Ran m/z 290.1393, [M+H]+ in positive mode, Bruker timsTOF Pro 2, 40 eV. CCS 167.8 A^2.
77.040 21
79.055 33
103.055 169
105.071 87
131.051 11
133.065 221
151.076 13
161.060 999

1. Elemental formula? C16H19NO4
2. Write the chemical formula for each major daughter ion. 161.060 C10H9O2+, 133.065 C9H9O+, 105.071 C8H9+, 103.055 C8H7+, 79.055 C6H7+
3. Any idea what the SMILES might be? O=C(O)C1CCCN(C(=O)c2ccc3c(c2)CCOC3)C1
